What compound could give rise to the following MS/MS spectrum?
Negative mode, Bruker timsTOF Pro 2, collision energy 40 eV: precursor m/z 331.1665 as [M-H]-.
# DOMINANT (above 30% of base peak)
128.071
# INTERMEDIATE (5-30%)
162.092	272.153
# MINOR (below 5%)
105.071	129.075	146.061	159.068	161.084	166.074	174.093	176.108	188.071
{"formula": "C18H24N2O4", "smiles": "CCc1ccccc1C(=O)N(C)CC(=O)N1CCC(C(=O)O)CC1", "name": "1-{2-[1-(2-ethylphenyl)-N-methylformamido]acetyl}piperidine-4-carboxylic acid"}
